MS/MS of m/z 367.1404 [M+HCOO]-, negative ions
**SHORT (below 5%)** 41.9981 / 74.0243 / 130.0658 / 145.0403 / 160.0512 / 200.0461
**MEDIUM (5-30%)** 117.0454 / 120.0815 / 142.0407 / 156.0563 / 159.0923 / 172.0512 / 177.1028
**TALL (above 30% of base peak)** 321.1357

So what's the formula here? C18H18N4O2. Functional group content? amide; benzene ring; pyrazole. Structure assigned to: N-(2,6-dimethylphenyl)-2-[(1H-indazol-5-yl)formamido]acetamide. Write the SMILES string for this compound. Cc1cccc(C)c1NC(=O)CNC(=O)c1ccc2[nH]ncc2c1. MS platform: Orbitrap ID-X. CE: stepped or merged NCE 15/20/60.
